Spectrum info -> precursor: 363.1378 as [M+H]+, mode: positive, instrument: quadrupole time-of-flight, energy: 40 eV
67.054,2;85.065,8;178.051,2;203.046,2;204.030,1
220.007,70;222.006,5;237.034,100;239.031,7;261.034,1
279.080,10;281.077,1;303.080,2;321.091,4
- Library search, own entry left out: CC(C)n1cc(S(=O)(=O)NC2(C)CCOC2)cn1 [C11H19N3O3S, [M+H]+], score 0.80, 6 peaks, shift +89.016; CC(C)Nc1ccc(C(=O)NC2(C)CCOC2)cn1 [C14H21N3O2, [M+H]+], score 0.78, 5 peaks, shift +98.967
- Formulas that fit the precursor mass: C9H24FN6O4PS (+1.1 ppm), C18H22N2O4S (+1.4 ppm), C13H28FO6PS (-6.4 ppm), C14H18N8O2S (+8.8 ppm), C14H26Cl2F2N2O2 (-9.4 ppm); 103 CHNOPSFCl formulas within 10 ppm
- Suggest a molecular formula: C18H22N2O4S
- Top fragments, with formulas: 321.091 C15H17N2O4S+, 279.080 C13H15N2O3S+, 220.007 C10H6NO3S+, 85.065 C5H9O+
- Neutral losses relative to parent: C3H6 (propene) to 321.091
- Unsaturation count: 9
- Structure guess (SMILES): CCCSc1nc2cc(C(=O)OC)ccc2c(=O)n1CC1CCCO1
